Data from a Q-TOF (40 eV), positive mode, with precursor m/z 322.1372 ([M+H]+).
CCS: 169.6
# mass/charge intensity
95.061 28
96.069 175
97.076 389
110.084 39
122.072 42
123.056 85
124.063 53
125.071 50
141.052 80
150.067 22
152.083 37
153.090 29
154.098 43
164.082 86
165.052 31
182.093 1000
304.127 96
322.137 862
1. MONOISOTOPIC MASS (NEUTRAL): 321.1289
2. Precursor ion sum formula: C16H18F2N3O2+
3. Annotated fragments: 304.127 C16H16F2N3O+; 182.093 C8H12N3O2+; 164.082 C8H10N3O+; 97.076 C5H9N2+; 96.069 C5H8N2+
4. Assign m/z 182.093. C8H12N3O2+
5. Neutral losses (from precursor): H2O (water) to 304.127
6. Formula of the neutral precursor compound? C16H17F2N3O2
7. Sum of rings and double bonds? 9
8. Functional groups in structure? amide, alcohol, benzene ring, pyrrolidine, imidazole, aryl fluoride
9. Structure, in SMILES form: C1(c2cc(F)ccc2F)CC(O)CN1C(=O)c1cnc(C)n1C
